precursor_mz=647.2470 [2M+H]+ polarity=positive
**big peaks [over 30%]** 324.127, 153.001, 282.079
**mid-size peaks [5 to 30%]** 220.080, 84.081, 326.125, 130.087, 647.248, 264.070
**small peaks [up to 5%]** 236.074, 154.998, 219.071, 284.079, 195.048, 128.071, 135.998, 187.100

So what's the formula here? C16H21NO4S
Compound: (2R)-1-[4-(propane-2-sulfinyl)benzoyl]piperidine-2-carboxylic acid
Inferred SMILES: CC(C)S(=O)c1ccc(C(=O)N2CCCCC2C(=O)O)cc1
MS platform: Bruker timsTOF Pro 2
Energy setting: 20/40/60 eV combined
CCS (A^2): 245.7
